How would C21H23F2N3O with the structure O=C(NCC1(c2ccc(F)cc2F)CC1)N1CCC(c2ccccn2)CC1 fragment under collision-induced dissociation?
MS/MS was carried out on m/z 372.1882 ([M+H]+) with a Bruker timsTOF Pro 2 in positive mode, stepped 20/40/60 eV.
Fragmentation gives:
strong (above 30% of base peak)	189.103,146.097,372.189
medium (5-30%)	131.074,117.058,118.066,163.124,130.066,144.081
weak (below 5%)	127.036,161.108
CCS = 177.4
